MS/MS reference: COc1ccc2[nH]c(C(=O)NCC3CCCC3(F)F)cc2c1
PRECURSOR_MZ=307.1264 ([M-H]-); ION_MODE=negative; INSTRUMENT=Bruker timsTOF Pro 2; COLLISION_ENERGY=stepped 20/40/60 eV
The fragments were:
ions <- data.frame(mz = c(131.0371, 132.0467, 189.0659, 253.0933, 272.0951, 287.1212, 292.1045, 307.1244),
  intensity = c(39, 13, 13, 11, 13, 51, 40, 100))
CCS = 184.0
